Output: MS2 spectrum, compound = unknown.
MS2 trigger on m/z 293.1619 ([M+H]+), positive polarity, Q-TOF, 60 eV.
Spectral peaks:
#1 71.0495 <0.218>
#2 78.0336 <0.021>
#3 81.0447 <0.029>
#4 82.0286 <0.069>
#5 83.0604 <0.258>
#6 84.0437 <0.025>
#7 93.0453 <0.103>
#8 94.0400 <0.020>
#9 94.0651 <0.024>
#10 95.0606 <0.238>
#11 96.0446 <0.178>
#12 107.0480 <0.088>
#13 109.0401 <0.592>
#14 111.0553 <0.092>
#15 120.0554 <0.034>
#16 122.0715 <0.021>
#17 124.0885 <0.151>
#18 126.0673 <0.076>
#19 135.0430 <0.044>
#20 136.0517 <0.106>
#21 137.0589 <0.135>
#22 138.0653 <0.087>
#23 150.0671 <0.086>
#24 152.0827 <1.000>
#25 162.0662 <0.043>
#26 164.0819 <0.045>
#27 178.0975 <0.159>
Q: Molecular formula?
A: C14H20N4O3
Q: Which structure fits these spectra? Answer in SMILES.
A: COc1ccnc(N2CCN(C(=O)C3CCCO3)CC2)n1
